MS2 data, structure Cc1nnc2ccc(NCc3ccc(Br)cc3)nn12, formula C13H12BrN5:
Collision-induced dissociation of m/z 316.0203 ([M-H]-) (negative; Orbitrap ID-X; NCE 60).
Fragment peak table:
BEGIN PEAKS
* 133.051 Th, 100 <C6H5N4->
* 106.040 Th, 43
* 105.045 Th, 6
* 104.037 Th, 4
* 78.918 Th, 17 <Br->
* 64.019 Th, 19
* 40.019 Th, 3
END PEAKS
